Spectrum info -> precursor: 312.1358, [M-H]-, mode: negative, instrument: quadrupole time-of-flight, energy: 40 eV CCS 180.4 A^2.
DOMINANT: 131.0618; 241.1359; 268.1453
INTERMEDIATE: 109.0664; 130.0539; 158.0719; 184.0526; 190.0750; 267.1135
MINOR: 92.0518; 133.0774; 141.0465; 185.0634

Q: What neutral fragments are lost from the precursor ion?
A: CO2 (carbon dioxide) to 268.1453; CH3NO (formamide (or NH3 + CO)) to 267.1135
Q: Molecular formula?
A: C17H19N3O3
Q: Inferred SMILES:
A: O=C(O)C1CCCC(C(=O)Nc2cnn(-c3ccccc3)c2)C1
